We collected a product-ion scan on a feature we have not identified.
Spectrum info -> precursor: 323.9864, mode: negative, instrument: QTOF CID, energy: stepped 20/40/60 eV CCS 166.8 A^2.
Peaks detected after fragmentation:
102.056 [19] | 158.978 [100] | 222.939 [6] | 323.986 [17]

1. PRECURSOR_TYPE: [M-H]-
2. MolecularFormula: C11H13Cl2NO4S
3. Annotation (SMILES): CC(C(=O)O)N(C)S(=O)(=O)Cc1c(Cl)cccc1Cl
4. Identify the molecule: 2-[N-methyl(2,6-dichlorophenyl)methanesulfonamido]propanoic acid
